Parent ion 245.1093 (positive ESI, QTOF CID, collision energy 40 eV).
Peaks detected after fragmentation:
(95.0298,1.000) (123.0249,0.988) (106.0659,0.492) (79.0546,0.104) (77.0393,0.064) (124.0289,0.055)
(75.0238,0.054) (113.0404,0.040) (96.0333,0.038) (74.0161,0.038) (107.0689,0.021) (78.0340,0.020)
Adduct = [M+H]+
Formula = C14H13FN2O
Smiles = c1(CNC(=O)c2cccc(F)c2)ncccc1C
